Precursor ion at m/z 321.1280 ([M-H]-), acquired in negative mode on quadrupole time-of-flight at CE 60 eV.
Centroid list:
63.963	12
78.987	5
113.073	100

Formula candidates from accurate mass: C16H22N2O3S (+0.5 ppm), C13H20F6O2 (-4.6 ppm), C13H23ClF4O2 (+9.3 ppm); 46 CHNOPSFCl formulas within 10 ppm. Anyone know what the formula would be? C16H22N2O3S. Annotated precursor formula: C16H21N2O3S-. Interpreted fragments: 113.073 C5H9N2O-, 78.987 CH3O2S-, 63.963 O2S-. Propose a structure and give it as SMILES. c12ccccc1C(NC(=O)C1CCCN1S(C)(=O)=O)CCC2.
